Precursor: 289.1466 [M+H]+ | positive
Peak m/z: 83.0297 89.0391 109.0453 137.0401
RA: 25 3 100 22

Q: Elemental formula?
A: C15H17FN4O
Q: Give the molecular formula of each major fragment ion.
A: 137.0401 C8H6FO+; 109.0453 C7H6F+
Q: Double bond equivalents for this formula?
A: 9
Q: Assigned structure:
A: Cc1ccc(C(=O)N2CCC(n3cncn3)CC2)cc1F
Q: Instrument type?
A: Bruker timsTOF Pro 2
Q: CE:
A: 60 eV
Q: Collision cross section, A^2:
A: 169.4
